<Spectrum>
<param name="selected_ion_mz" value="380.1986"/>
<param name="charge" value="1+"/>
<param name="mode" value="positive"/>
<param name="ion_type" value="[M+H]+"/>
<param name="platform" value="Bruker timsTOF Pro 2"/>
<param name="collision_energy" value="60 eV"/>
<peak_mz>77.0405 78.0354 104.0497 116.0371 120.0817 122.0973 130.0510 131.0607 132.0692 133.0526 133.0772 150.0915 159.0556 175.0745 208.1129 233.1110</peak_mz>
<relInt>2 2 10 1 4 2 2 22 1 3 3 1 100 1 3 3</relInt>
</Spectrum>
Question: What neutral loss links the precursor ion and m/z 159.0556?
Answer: C13H19NO2
Question: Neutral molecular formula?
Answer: C22H25N3O3
Question: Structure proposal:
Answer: Cc1ccn2ncc(C(=O)NC(Cc3ccccc3)C(=O)OC(C)(C)C)c2c1
Question: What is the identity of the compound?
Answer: tert-butyl (2S)-2-({5-methylpyrazolo[1,5-a]pyridin-3-yl}formamido)-3-phenylpropanoate
